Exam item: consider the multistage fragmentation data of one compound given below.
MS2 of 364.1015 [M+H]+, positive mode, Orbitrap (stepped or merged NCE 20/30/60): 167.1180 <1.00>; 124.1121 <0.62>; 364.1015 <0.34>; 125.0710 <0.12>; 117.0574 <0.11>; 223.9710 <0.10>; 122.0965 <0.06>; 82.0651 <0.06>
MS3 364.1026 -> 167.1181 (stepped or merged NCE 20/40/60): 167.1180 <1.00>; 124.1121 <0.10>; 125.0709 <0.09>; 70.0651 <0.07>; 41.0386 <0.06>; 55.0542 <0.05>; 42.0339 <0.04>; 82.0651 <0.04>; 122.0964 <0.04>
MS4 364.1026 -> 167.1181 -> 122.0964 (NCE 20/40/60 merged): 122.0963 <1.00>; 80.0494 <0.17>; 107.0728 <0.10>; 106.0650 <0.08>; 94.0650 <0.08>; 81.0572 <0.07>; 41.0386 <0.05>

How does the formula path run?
C17H23BrN3O+ -(C8H8BrN)-> C9H15N2O+ -(CH3NO)-> C8H12N+
FORMULA	C17H22BrN3O
SMILES	CC1CN(C2CC2)CC1NC(=O)N1Cc2ccc(Br)cc2C1
